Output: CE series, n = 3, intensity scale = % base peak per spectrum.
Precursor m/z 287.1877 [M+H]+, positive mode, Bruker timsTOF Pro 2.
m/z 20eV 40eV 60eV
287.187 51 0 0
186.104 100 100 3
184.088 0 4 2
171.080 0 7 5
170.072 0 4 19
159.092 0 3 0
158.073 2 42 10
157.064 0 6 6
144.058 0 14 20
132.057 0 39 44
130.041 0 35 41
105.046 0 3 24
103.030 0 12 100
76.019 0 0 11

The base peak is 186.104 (C11H12N3+) when the collision energy is low and 103.030 (C6H3N2+) when it is high.
- Determine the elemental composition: C16H22N4O
- Propose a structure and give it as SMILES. CC1CN(C2CCN(c3ccc(C#N)nc3)CC2)CCO1
